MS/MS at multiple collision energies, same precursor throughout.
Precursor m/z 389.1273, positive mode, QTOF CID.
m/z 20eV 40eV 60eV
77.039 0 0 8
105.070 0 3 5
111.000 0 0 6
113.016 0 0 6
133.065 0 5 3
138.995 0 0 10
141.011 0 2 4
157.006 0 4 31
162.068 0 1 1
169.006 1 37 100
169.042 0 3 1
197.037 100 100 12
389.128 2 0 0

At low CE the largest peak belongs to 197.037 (C10H10ClO2+); by high CE, 169.006 (C8H6ClO2+) is largest.
adduct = [M+H]+
fragments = 197.037 C10H10ClO2+, 169.006 C8H6ClO2+, 157.006 C7H6ClO2+
formula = C20H21ClN2O4
smiles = c1(Cl)cc(CN2CC(C(=O)NC)Oc3ccccc32)cc2c1OCCCO2
